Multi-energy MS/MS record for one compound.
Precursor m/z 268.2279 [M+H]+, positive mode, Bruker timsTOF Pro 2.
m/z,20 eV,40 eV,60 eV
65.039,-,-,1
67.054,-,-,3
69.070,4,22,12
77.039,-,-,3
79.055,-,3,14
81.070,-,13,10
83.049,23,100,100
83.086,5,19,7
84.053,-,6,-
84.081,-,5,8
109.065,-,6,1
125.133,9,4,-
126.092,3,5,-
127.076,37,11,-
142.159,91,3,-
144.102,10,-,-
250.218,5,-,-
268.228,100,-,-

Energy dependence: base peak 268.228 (C16H30NO2+) at low CE -> 83.049 (C5H7O+) at high CE.
{"fragments": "142.159 C9H20N+; 127.076 C7H11O2+; 83.086 C6H11+; 83.049 C5H7O+; 81.070 C6H9+; 79.055 C6H7+; 69.070 C5H9+", "formula": "C16H29NO2", "smiles": "CC(CC1CCCCC1)NC(=O)CC1CCOCC1"}
